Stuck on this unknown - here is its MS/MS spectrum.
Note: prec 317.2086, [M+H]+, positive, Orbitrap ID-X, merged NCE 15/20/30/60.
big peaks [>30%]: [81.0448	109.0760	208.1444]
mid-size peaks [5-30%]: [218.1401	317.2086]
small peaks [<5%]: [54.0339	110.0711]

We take [M+H]+, so the intact neutral weighs 317.2086 - 1.0073 = 316.2013 Da.
Q: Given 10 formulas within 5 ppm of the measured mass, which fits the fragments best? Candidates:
C16H24N6O +0.5 ppm, 100%
C16H32N2S2 +2.0 ppm, 59%
C13H25FN6O2 -3.1 ppm, 95%
C14H29N4O2P -4.7 ppm, 95%
The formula C16H24N6O best accounts for the observed fragments, at +0.5 ppm and RDBE 8.
Main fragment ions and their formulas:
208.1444 C11H18N3O+, loss of C5H7N3
109.0760 C6H9N2+, loss of C10H16N4O
81.0448 C4H5N2+, loss of C12H20N4O
With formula C16H24N6O, the structure that explains the spectrum is CCn1cc(CN2CC(OC)CC2c2nnc3n2CCC3)cn1.
